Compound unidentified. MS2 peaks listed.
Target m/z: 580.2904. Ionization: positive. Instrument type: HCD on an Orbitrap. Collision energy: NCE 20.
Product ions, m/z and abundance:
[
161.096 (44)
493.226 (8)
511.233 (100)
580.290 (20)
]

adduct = [M+H]+
formula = C34H37N5O4
class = Benzene and substituted derivatives / Anilides
smiles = Cc1c(NC(=O)c2ccc(C(C)(C)C)cc2)cccc1-c1cn(C)c(=O)c(Nc2ccc(C(=O)N3CCOCC3)cc2)n1
